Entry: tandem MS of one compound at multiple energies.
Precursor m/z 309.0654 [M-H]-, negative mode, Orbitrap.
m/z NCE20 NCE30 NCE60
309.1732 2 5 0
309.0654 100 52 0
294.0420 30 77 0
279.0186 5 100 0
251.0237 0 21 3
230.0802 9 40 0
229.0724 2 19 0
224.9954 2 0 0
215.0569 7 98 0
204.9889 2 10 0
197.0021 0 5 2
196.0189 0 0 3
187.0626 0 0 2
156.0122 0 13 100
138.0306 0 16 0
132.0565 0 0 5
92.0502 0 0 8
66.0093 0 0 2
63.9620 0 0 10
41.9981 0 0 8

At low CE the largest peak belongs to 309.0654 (C12H13N4O4S-); by high CE, 156.0122 (C6H6NO2S-) is largest.
{"fragments": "294.0420 C11H10N4O4S-, 279.0186 C10H7N4O4S-, 251.0237 C9H7N4O3S-, 156.0122 C6H6NO2S-, 138.0306 C5H4N3O2-, 63.9620 O2S-", "formula": "C12H14N4O4S", "class": "Benzenoids > Benzene and substituted derivatives > Benzenesulfonamides", "smiles": "COc1ncnc(NS(=O)(=O)c2ccc(N)cc2)c1OC", "name": "Sulfadoxine"}
